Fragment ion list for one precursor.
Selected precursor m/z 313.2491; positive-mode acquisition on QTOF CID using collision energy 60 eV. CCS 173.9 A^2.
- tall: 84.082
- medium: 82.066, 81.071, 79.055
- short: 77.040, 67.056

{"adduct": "[M+H]+", "formula": "C17H32N2O3", "smiles": "N1(C(=O)NC(CC)CC)CCC(OCC2CCCCO2)CC1"}
